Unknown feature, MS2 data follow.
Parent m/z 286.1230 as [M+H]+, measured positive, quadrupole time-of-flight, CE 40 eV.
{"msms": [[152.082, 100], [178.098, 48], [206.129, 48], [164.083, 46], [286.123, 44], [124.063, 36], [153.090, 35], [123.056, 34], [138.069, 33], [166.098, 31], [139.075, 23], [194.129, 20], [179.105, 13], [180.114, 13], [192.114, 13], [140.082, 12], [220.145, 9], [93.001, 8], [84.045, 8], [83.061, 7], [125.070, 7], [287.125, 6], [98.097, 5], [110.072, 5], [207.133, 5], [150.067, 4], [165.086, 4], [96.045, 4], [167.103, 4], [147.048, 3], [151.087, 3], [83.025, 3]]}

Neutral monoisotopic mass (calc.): 285.1147. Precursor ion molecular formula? C12H20N3O3S+. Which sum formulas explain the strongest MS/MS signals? 206.129 C11H16N3O+; 178.098 C9H12N3O+; 152.082 C7H10N3O+. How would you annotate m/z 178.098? C9H12N3O+. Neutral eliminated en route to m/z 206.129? CH4O2S. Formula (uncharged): C12H19N3O3S. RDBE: 5. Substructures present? methoxy; aniline nitrogen; pyrimidine. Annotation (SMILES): COc1cc(C)nc(N2CCS(=O)(=O)CC(C)C2)n1.
